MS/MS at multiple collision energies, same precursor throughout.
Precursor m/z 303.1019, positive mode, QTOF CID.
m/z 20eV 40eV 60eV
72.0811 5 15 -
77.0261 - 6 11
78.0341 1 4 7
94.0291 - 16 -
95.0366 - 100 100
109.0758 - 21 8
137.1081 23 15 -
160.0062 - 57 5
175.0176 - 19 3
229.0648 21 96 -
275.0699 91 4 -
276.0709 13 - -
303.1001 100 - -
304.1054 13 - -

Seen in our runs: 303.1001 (C12H19N2O5S+) tops the low-energy scan, 95.0366 (C5H5NO+) tops the high-energy scan.
- Which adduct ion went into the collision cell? [M+H]+
- Fragmentation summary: 275.0699 C10H15N2O5S+, 229.0648 C9H13N2O3S+, 175.0176 C5H7N2O3S+, 160.0062 C5H6NO3S+, 95.0366 C5H5NO+, 94.0291 C5H4NO+, 77.0261 C5H3N+, 72.0811 C4H10N+
- Which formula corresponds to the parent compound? C12H18N2O5S
- Candidate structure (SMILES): CCOc1ccc(S(=O)(=O)NC(C(=O)O)C(C)C)cn1
